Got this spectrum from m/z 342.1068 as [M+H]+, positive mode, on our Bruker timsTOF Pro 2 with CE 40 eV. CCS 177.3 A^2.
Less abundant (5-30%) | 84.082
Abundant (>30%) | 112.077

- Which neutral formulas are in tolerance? C15H14F3N3O3 (+2.3 ppm), C12H19Cl2F2N5 (+2.8 ppm), C10H12F5N7O (-8.3 ppm), C15H20ClN3O2S (+8.9 ppm), C8H19F3N3O6P (+9.3 ppm); 80 CHNOPSFCl formulas within 10 ppm
- Molecular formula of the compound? C15H14F3N3O3
- Main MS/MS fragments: 112.077 C6H10NO+; 84.082 C5H10N+
- Name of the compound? 1,3-dimethyl-3-{3-[4-(trifluoromethoxy)phenyl]-1,2,4-oxadiazol-5-yl}pyrrolidin-2-one
- Please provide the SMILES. CN1CCC(C)(c2nc(-c3ccc(OC(F)(F)F)cc3)no2)C1=O
